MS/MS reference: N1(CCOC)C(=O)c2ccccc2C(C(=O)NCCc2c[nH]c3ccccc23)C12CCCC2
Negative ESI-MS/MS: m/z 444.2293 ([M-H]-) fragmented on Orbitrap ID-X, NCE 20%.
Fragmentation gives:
strong (>30%): 41.9982 [CNO-] 61.9880 185.0715 [C11H9N2O-] 258.1492 [C16H20NO2-] 303.1132 [C19H15N2O2-] 444.2281 [C27H30N3O3-]
medium (5-30%): 398.1609 [C25H22N2O3-]
weak (<5%): 160.0404 [C9H6NO2-]
